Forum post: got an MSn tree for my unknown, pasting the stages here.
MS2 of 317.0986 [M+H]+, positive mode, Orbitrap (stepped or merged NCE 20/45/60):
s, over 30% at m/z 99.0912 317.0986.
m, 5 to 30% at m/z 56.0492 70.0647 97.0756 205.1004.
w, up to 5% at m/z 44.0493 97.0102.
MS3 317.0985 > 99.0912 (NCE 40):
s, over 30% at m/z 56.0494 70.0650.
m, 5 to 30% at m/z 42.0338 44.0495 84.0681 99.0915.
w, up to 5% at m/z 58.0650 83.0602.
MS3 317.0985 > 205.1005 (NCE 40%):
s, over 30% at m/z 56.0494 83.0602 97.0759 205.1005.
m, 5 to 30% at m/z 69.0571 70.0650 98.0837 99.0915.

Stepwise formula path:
C13H21N2O3S2+ -(C8H10O3S2)-> C5H11N2+
C13H21N2O3S2+ -(C5H4OS)-> C8H17N2O2S+
Which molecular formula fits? C13H20N2O3S2. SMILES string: CCCS(=O)(=O)N1CCN(CC(=O)c2cccs2)CC1.
